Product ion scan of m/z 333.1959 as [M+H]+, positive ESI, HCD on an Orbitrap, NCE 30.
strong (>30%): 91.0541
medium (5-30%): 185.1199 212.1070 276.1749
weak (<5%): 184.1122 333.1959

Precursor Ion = C22H25N2O+
Formula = C22H24N2O
Rdbe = 12
Groups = amide; benzene ring
Smiles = Cc1ccc(-c2cc(C(=O)N(C)Cc3ccccc3)c(C)[nH]2)cc1C
